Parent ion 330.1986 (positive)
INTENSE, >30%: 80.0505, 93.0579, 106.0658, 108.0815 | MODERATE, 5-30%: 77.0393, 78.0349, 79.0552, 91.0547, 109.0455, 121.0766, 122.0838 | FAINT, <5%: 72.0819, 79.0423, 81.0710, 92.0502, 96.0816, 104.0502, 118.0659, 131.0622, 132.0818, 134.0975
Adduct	[M+H]+
Neutral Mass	329.1903
Formula	C19H24FN3O
Fragments	109.0455 C7H6F+; 93.0579 C6H7N+; 91.0547 C7H7+
Groups	urea, benzene ring, pyridine, aryl fluoride
Smiles	CCN(C(=O)NC(C)Cc1ccccc1F)C(C)c1cccnc1
Instrument	Bruker timsTOF Pro 2
Collision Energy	60 eV
Ccs	174.4
